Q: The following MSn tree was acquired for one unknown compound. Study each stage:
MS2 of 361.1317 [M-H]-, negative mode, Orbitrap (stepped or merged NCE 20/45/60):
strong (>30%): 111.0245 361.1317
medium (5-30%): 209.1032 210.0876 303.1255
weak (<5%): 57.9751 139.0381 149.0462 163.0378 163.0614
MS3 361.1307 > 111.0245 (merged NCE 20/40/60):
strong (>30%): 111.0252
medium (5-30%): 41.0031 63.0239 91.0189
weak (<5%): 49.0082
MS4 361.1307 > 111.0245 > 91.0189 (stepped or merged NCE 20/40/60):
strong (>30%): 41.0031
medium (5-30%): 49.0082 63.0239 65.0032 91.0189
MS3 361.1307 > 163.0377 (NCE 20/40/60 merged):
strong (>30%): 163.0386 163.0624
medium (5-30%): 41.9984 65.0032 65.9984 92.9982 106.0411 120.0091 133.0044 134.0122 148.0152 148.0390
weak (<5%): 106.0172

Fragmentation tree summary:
C17H18FN4O4- -(C10H13FNO2)-> C7H5N3O2-
State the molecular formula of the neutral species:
C17H19FN4O4
Write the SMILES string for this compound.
C1CN(c2c(NC(=O)COc3ccc(F)cc3)cnn(C)c2=O)CCO1
